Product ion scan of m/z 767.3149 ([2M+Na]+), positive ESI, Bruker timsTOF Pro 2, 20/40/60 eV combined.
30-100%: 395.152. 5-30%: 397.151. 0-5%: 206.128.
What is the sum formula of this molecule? C19H24N4O2S. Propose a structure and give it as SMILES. O=C(c1cccn1Cc1cccs1)N1CCCC(N2CCNCC2=O)C1.
